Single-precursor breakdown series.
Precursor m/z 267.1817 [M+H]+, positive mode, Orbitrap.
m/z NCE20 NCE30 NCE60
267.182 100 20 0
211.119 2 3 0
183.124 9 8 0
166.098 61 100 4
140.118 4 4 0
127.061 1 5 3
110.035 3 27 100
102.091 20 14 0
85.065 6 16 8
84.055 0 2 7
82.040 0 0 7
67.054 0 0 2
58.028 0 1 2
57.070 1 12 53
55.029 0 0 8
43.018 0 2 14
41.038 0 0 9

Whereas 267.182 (C13H23N4O2+) is the most intense fragment under gentle conditions, 110.035 (C4H4N3O+) prevails under harsh ones.
Question: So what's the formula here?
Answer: C13H22N4O2
Question: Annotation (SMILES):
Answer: CC(C)Cn1cc(NC(=O)NC2(C)CCOC2)cn1
